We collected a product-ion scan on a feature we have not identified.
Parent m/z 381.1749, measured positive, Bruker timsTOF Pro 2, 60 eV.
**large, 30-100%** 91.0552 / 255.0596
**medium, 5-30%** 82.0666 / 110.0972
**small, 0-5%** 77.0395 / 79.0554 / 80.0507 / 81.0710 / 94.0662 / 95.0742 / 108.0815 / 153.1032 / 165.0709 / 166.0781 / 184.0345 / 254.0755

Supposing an [M+H]+ ion, M works out to 381.1749 - 1.0073 = 380.1676 Da.
Mass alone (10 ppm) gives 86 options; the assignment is C21H24N4OS, error +1.4 ppm, RDBE 12.
Taking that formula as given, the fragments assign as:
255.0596 C14H11N2OS+, loss of C7H14N2
110.0972 C7H12N+, loss of C14H13N3OS
91.0552 C7H7+, loss of C14H18N4OS; benzyl/tropylium
82.0666 C5H8N+, loss of C16H17N3OS
81.0710 C6H9+, loss of C15H16N4OS
Product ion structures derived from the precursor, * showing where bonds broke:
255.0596 *C(=O)c1cc2c(C)nn(Cc3ccccc3)c2s1
110.0972 *C1CN2CCC1CC2
91.0552 *Cc1ccccc1
82.0666 *C1CCN(*)CC1
Hit: N-{1-azabicyclo[2.2.2]octan-3-yl}-1-benzyl-3-methyl-1H-thieno[2,3-c]pyrazole-5-carboxamide, C21H24N4OS, Cc1nn(Cc2ccccc2)c2sc(C(=O)NC3CN4CCC3CC4)cc12
